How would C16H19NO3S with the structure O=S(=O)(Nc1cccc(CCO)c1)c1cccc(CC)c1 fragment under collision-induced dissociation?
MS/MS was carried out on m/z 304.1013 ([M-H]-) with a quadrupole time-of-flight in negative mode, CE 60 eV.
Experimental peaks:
(63.964, 4)
(104.051, 5)
(105.059, 28)
(105.071, 6)
(106.067, 100)
(121.067, 6)
(169.034, 7)
(208.113, 7)
(272.076, 15)
(288.069, 2)
